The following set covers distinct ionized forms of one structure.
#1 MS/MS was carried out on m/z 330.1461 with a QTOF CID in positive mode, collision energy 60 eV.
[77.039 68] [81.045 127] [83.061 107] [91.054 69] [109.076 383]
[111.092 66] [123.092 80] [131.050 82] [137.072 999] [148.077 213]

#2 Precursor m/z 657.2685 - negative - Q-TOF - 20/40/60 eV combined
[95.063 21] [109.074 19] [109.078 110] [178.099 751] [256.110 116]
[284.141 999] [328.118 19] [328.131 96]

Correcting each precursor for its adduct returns 329.1388 from 330.1461 as [M+H]+; 329.1379 from 657.2685 as [2M-H]-.
Formula: C17H19N3O4
Fragments: from the [2M-H]- precursor, 328.131 C17H18N3O4-, 284.141 C16H18N3O2-, 256.110 C14H14N3O2-, 178.099 C9H12N3O-, 109.078 C6H9N2-
Smiles: CCc1cc(C(=O)N2CCOc3ccccc3C2C(=O)O)n(C)n1
